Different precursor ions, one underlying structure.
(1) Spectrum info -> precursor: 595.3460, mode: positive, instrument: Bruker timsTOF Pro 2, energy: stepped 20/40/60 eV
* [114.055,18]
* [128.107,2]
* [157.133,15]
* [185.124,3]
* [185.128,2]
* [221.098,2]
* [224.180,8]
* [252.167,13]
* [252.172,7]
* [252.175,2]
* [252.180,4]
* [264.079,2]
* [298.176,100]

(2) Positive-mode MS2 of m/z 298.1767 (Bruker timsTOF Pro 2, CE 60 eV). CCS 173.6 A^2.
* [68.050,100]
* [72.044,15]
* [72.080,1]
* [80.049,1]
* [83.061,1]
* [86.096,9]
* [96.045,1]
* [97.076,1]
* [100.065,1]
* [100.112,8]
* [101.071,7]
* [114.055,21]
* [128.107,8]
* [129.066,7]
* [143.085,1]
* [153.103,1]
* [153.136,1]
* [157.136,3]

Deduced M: 297.1694 from 595.3460 as [2M+H]+; 297.1694 from 298.1767 as [M+H]+.
formula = C14H23N3O4
fragments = from the [2M+H]+ precursor, 298.176 C14H24N3O4+; 252.172 C13H22N3O2+; 157.133 C8H17N2O+; 114.055 C5H8NO2+
smiles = CC(C)CN1CCN(C(=O)C2CCC(C(=O)O)N2)CC1=O
